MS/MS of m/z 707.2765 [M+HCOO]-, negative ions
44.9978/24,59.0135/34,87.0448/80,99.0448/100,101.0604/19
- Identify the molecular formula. C30H46O16
- How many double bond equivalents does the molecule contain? 8
- Identify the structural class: Lipids and lipid-like molecules > Saccharolipids
- Proposed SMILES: CC=C(C)C(=O)OC1C(OC2(COC(=O)CC(C)C)OC(COC(=O)C(C)C)C(OC(C)=O)C2O)OC(COC(C)=O)C(O)C1O
- Which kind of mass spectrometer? Orbitrap ID-X
- Energy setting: merged NCE 15/20/60
